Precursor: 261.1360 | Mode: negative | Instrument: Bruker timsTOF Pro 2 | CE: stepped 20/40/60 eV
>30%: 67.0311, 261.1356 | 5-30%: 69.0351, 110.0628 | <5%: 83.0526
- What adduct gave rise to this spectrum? [M-H]-
- Neutral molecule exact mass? 262.1430
- Can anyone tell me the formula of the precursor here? C13H17N4O2-
- Major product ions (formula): 110.0628 C6H8NO-, 69.0351 C4H5O-, 67.0311 C3H3N2-
- Composition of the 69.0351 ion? C4H5O-
- Which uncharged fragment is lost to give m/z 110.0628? C7H9N3O
- What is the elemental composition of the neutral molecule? C13H18N4O2
- RDBE: 7
- Does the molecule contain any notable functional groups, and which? amide; pyrazole
- Propose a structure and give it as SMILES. Cc1noc(C)c1CC(=O)NC(C)Cn1cccn1
